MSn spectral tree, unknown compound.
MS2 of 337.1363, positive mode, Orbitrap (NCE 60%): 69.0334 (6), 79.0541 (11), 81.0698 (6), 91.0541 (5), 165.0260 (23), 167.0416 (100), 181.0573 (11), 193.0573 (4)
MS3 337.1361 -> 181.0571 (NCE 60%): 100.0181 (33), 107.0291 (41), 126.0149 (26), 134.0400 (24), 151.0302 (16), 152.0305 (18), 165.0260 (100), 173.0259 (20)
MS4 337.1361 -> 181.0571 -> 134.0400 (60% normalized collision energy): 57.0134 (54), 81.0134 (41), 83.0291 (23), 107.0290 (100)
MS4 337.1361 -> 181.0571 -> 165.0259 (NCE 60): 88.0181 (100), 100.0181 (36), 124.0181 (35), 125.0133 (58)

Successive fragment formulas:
C17H19F2N2O3+ -(C8H12O3)-> C9H7F2N2+ -(CH2FN)-> C8H5FN+
C17H19F2N2O3+ -(C8H12O3)-> C9H7F2N2+ -(CH4)-> C8H3F2N2+
- Precursor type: [M+H]+
- Proposed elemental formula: C17H18F2N2O3
- Write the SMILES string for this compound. N#Cc1cc(F)c(N2CCC(C3CCC(C(=O)O)O3)CC2)c(F)c1
- Which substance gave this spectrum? (2R,5S)-5-[1-(4-cyano-2,6-difluorophenyl)piperidin-4-yl]oxolane-2-carboxylic acid
